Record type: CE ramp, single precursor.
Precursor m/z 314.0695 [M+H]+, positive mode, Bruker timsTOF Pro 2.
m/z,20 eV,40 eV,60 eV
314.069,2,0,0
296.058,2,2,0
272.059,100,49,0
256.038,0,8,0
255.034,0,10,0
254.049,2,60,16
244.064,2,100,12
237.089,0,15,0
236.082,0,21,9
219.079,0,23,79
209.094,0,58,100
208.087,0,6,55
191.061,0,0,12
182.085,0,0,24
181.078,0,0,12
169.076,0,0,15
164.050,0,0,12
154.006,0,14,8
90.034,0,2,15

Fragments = 272.059 C14H11ClN3O+; 254.049 C14H9ClN3+; 244.064 C13H11ClN3+; 236.082 C14H10N3O+; 208.087 C13H10N3+; 191.061 C13H7N2+; 154.006 C7H5ClNO+; 90.034 C6H4N+
Formula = C16H12ClN3O2
Smiles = CC(=O)Nc1cc(Cl)ccc1-c1nc2ccccc2nc1O
